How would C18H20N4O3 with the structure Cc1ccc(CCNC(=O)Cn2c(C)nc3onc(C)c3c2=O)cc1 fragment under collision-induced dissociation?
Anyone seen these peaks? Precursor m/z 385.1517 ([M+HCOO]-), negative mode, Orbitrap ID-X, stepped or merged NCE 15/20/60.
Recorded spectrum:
Large, >30%: 339.1456 [C18H19N4O3-]
Medium, 5-30%: 41.9981 [CNO-],44.9977,109.0405,121.0281 [C5H3N3O-],136.0515 [C6H6N3O-],164.0466 [C7H6N3O2-],178.0615 [C8H8N3O2-]
Small, <5%: 65.9981,93.0455,97.0404,151.0512,163.0390
